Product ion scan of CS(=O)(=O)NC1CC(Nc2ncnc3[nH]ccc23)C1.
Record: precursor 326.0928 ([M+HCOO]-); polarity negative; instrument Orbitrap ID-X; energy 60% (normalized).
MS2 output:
44.9977/10, 78.9728/4 (HNO2S-), 91.0296/39, 93.9963/27 (CH4NO2S-), 106.0406/9, 133.0514/100 (C6H5N4-), 159.0670/8 (C8H7N4-), 185.0827/3 (C10H9N4-)
